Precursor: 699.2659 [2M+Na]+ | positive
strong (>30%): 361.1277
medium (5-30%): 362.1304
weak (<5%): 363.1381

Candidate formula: C18H18N4O3
Peak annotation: 361.1277 C18H18N4NaO3+
Instrument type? Bruker timsTOF Pro 2
CE: stepped 20/40/60 eV
CCS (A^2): 237.9
